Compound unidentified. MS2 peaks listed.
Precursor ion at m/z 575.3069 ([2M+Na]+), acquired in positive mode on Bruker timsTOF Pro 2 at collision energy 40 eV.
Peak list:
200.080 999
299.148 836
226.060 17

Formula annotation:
C14H20N4O2
Deduced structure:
N(C(=O)NC(C)(C)C)c1ncccc1OCCCC#N
